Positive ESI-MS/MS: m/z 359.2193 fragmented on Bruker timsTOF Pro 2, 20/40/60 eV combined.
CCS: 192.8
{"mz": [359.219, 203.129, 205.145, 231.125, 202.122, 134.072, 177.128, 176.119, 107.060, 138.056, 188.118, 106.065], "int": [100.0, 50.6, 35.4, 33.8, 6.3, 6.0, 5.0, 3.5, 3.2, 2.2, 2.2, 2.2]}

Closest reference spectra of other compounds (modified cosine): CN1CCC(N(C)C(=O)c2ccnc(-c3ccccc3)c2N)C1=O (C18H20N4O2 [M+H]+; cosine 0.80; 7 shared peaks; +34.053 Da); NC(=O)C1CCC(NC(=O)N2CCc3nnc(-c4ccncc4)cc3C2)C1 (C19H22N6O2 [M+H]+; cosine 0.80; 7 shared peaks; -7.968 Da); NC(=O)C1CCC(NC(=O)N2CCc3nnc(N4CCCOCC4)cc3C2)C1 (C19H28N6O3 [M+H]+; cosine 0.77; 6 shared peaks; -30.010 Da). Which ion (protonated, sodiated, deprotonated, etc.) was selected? [M+H]+. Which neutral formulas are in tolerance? C18H26N6O2 (+0.8 ppm), C12H32Cl2N8 (-1.9 ppm), C23H28F2O (+3.4 ppm), C13H24F2N10 (-9.3 ppm); 42 CHNOPSFCl formulas within 10 ppm. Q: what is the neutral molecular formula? C18H26N6O2. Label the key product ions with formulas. 231.125 C12H15N4O+; 205.145 C11H17N4+; 203.129 C11H15N4+. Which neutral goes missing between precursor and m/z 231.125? C6H12N2O. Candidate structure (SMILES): n1nc(N2CCCC2)cc2c1CCN(C(=O)NC1CCC(C(N)=O)C1)C2.
